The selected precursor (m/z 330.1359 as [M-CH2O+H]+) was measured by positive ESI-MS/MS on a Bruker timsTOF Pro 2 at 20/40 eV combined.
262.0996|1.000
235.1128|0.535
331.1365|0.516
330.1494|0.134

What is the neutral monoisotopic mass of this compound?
359.1394
Candidate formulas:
C17H18FN5O3 (-0.5 ppm), C16H26Cl2F3N (-0.7 ppm), C11H25N3O8S (+8.2 ppm), C13H22N5O5P (+9.3 ppm); 67 CHNOPSFCl formulas within 10 ppm
Write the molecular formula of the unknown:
C17H18FN5O3
What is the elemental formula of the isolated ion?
C16H17FN5O2+
Structure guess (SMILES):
COc1ccc2c(N3CC(O)C(Oc4cnn(C)c4)C3)ncnc2c1F
Exam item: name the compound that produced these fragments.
(3R,4R)-1-(8-fluoro-7-methoxyquinazolin-4-yl)-4-[(1-methyl-1H-pyrazol-4-yl)oxy]pyrrolidin-3-ol
